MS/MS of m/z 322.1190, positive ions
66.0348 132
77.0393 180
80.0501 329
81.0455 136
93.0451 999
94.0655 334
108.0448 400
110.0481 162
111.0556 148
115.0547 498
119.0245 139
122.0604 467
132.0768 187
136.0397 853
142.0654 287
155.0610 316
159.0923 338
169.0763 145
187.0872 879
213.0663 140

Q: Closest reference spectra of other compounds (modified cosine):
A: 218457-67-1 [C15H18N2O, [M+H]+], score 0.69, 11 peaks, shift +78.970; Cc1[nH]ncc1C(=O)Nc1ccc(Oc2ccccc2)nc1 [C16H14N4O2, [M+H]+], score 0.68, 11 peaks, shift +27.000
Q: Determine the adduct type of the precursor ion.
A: [M+H]+
Q: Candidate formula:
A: C18H15N3O3
Q: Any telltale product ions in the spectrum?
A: 77.0393 = phenyl
Q: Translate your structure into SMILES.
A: Cc1ccc(C(=O)Nc2ccc(Oc3ccccc3)nc2)c(=O)[nH]1
Q: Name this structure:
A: 6-methyl-2-oxo-N-(6-phenoxypyridin-3-yl)-1,2-dihydropyridine-3-carboxamide
Q: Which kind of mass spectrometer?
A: Bruker timsTOF Pro 2
Q: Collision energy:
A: 60 eV
Q: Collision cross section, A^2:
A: 178.7
